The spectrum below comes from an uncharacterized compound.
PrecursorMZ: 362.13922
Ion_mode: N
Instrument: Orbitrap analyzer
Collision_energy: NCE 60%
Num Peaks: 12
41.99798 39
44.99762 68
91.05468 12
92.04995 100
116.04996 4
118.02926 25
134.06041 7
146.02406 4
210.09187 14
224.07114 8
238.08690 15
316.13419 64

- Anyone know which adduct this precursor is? [M+HCOO]-
- Which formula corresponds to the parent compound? C21H19NO2
- Resolved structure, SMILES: OC(c1ccccc1)c1cccc(NC(=O)c2ccc(C)cc2)c1
